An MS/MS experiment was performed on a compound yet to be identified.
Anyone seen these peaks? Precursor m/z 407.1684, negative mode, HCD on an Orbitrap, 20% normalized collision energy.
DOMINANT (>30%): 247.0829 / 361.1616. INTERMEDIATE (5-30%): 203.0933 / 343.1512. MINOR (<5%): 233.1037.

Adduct [M+HCOO]- -> M = 407.1684 - 44.9982 = 362.1702 Da
5 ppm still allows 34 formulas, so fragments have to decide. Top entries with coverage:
C16H22N6O4 -0.2 ppm, 100%
C9H19F5N10 -3.4 ppm, 100%
C15H26N2O8 +3.5 ppm, 100%
C19H21F3N4 -4.5 ppm, 100%
Coverage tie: C16H22N6O4 and C9H19F5N10. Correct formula C16H22N6O4, mass error -0.2 ppm, RDBE 9.
Top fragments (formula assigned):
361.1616 C16H21N6O4-, loss of formic acid from the adduct (CH2O2)
343.1512 C16H19N6O3-, loss of CH4O3
247.0829 C11H11N4O3-, loss of C6H12N2O3
203.0933 C10H11N4O-, loss of C7H12N2O5
State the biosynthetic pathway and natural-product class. Amino acids and Peptides > Small peptides
Identification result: protirelin (C16H22N6O4) with SMILES NC(=O)C1CCCN1C(=O)C(Cc1cnc[nH]1)NC(=O)C1CCC(=O)N1.
